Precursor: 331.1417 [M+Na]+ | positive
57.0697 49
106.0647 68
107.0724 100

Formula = C19H20N2O2
Fragments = 107.0724 C7H9N+; 106.0647 C7H8N+; 57.0697 C4H9+
Rdbe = 11
Groups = amide, lactam, benzene ring
Smiles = O=C(CCc1ccccc1)Nc1cccc(N2CCCC2=O)c1
Instrument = Orbitrap ID-X
Collision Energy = 60% (normalized)
